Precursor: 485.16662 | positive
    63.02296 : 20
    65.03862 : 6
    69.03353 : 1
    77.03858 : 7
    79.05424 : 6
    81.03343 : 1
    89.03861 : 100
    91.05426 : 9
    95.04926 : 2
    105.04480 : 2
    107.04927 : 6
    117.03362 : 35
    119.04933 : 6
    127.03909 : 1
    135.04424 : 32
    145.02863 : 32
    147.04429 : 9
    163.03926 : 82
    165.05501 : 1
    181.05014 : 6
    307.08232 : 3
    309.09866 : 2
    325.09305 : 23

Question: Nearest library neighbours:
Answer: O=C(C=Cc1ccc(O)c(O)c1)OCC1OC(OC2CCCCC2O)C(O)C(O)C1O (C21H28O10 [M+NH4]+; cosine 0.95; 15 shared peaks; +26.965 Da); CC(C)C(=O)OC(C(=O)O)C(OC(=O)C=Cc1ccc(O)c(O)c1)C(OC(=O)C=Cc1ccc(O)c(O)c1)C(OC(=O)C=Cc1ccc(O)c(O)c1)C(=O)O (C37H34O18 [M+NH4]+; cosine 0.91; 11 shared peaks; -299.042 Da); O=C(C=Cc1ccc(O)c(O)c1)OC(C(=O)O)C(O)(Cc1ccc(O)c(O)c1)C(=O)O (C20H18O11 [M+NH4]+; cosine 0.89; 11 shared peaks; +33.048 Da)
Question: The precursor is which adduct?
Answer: [M+H]+
Question: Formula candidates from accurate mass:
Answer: C22H28O12 (+2.6 ppm), C12H27ClF2N8O8 (-3.1 ppm), C17H35Cl2FN2O6S (+3.4 ppm); 187 CHNOPSFCl formulas within 5 ppm
Question: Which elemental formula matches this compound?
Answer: C22H28O12
Question: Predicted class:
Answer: Cinnamic acids and derivatives / Hydroxycinnamic acids and derivatives
Question: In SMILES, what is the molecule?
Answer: O1C(COC(=O)C=Cc2ccc(O)c(O)c2)C(O)C(O)C(O)C1OCC(C)C1(O)COC(=O)C1
Question: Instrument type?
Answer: Orbitrap ID-X, MSn scans merged into one pseudo-MS2
Question: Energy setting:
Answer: merged NCE 15/20/40/60
